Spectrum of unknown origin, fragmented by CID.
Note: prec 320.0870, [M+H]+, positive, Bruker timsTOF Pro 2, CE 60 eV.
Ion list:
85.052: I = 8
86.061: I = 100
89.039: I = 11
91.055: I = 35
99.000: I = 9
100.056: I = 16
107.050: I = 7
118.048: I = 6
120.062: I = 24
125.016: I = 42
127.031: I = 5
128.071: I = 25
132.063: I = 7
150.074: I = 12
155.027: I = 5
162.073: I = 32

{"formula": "C14H16ClF2NO3", "smiles": "FC(F)C1(O)CCN(C(=O)COc2ccc(Cl)cc2C)C1"}
